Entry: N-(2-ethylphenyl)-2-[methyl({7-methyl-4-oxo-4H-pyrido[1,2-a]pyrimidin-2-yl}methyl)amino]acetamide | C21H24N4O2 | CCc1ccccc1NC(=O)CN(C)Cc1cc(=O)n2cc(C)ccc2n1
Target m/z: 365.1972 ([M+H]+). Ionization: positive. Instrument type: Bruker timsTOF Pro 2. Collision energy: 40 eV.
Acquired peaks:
m=96.0448;h=83|m=98.0604;h=76|m=134.0970;h=26|m=135.0555;h=32|m=145.0765;h=174|m=147.0921;h=62|m=157.0765;h=64|m=159.0923;h=62|
m=173.0714;h=399|m=175.0870;h=49|m=187.0871;h=485|m=188.1186;h=313|m=198.1026;h=28|m=214.0977;h=28|m=216.1136;h=1000
Collision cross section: 193.3
